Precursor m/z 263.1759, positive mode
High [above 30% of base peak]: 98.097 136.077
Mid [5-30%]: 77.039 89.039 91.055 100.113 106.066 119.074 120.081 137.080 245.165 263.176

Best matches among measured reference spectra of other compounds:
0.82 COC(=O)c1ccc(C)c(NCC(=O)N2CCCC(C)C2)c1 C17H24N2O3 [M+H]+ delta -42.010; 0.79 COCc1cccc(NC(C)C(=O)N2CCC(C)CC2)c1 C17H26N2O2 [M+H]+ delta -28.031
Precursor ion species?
[M+H]+
Which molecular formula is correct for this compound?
C15H22N2O2
What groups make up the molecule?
amide; alcohol; aniline nitrogen; benzene ring
Top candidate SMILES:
O=C(CNc1cccc(CO)c1)N1CCCCCC1
Instrument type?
Bruker timsTOF Pro 2
Energy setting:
20/40/60 eV combined
Collision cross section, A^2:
166.1
